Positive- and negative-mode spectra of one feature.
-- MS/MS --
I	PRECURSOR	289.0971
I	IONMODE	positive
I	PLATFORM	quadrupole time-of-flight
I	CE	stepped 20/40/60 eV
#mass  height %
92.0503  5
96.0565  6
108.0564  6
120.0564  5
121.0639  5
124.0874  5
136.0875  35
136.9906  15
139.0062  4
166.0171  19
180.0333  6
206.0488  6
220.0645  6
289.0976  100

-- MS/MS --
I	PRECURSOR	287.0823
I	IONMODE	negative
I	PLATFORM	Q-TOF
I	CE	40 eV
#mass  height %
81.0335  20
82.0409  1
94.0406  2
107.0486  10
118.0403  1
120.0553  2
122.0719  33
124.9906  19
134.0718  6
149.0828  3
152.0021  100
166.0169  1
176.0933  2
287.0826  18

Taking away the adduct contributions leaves 288.0898 from 289.0971 as [M+H]+; 288.0896 from 287.0823 as [M-H]-.
Proposed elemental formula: C13H13ClN6. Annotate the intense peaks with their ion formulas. from the [M+H]+ precursor, 220.0645 C11H11ClN3+, 180.0333 C8H7ClN3+, 166.0171 C7H5ClN3+, 136.9906 C6H2ClN2+, 136.0875 C7H10N3+. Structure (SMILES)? N#Cc1nc(N2CCCC(c3nnc[nH]3)C2)ccc1Cl.
